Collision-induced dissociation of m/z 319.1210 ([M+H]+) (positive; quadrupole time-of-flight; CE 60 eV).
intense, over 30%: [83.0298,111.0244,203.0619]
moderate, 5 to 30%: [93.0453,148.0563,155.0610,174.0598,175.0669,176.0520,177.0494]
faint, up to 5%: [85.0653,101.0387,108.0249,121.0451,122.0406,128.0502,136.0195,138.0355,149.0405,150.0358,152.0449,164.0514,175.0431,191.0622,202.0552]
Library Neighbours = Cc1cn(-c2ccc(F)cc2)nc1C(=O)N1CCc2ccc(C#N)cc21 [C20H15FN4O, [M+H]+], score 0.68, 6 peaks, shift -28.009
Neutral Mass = 318.1128
Candidate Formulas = C15H15FN4O3 (+2.8 ppm), C13H12F2N8 (-5.0 ppm), C11H21ClF2N2O4 (-6.5 ppm), C10H24ClFN4S2 (+7.0 ppm), C10H18N6O4S (+8.5 ppm); 61 CHNOPSFCl formulas within 10 ppm
Formula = C15H15FN4O3
Fragments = 203.0619 C11H8FN2O+; 176.0520 C10H7FNO+; 175.0669 C10H8FN2+; 174.0598 C10H7FN2+; 93.0453 C5H5N2+
Smiles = COC1CC(c2nc(C)no2)N(c2nc3cc(F)ccc3o2)C1
Name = 5-fluoro-2-[(2R,4S)-4-methoxy-2-(3-methyl-1,2,4-oxadiazol-5-yl)pyrrolidin-1-yl]-1,3-benzoxazole
